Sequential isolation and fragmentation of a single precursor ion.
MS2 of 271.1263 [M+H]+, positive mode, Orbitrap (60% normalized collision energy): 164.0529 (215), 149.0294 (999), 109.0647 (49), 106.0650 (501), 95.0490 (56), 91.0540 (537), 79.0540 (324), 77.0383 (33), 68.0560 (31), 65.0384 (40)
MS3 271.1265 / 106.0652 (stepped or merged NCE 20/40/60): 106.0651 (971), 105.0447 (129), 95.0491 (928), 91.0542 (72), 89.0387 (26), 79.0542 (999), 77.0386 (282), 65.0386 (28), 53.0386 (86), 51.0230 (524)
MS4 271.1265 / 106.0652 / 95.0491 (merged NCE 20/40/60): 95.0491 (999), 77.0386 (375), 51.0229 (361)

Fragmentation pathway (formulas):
C16H19N2S+, minus C9H11NS gives C7H8N+
Formula: C16H18N2S
Smiles: Cc1ccc(NC(=Nc2ccc(C)cc2)SC)cc1
